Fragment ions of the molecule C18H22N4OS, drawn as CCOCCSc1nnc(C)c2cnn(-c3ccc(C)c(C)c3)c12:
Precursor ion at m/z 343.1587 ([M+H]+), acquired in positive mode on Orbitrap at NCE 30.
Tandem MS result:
45.0333:30
236.0817:124
271.1010:81
297.1167:1000
343.1580:227
